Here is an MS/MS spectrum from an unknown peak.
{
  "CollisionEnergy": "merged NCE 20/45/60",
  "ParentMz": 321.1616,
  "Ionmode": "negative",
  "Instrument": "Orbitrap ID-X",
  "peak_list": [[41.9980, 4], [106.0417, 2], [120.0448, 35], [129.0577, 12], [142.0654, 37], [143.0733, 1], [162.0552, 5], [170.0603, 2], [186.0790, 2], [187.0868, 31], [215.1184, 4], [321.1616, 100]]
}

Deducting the [M-H]- adduct from the precursor gives 321.1616 + 1.0073 = 322.1689 Da.
How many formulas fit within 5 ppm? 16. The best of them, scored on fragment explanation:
C17H23FN2O3 -1.2 ppm, 100%
C11H24FN6O2P +2.0 ppm, 67%
C20H22N2O2 +2.3 ppm, 100%
C10H23FN8OS -3.4 ppm, 66%
C10H20F2N8O2 +3.6 ppm, 69%
Tie-break: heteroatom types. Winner C20H22N2O2 (+2.3 ppm, RDBE 11); runner-up C17H23FN2O3 needs more element kinds.
Proposed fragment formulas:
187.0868 C11H11N2O-, loss of C9H10O
162.0552 C9H8NO2-, loss of C11H13N
142.0654 C10H8N-, loss of C10H13NO2
129.0577 C9H7N-, loss of C11H14NO2
120.0448 C7H6NO-, loss of C13H15NO
41.9980 CNO-, loss of C19H21NO; cyanate
Fragmentation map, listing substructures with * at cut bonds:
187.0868 *NC(=O)CCc1cccc2[nH]ccc12
142.0654 *CCc1cccc2[nH]ccc12
129.0577 *Cc1cccc2[nH]ccc12
120.0448 *NCc1ccc(O*)cc1
Final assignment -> N-[(4-ETHOXYPHENYL)METHYL]-3-(1H-INDOL-4-YL)PROPANAMIDE, C20H22N2O2, [nH]1ccc2c(CCC(=O)NCc3ccc(OCC)cc3)cccc12
